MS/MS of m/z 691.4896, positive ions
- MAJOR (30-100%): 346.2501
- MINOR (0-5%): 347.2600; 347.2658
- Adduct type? [2M+H]+
- Formula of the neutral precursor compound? C20H31N3O2
- Give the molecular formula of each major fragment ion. 346.2501 C20H32N3O2+
- Instrument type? Bruker timsTOF Pro 2
- Energy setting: 20 eV
- Collision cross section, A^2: 257.9
